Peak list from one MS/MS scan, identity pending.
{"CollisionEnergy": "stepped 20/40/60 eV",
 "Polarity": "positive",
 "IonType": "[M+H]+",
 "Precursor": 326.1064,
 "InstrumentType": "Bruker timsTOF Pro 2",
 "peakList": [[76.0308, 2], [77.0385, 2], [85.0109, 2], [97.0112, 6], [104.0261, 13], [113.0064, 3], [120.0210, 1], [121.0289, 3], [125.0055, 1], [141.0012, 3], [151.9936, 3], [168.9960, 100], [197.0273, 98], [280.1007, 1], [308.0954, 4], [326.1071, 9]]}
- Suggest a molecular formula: C15H19NO5S
- Output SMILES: CCS(=O)(=O)c1ccccc1C(=O)N1CCCC(C(=O)O)C1
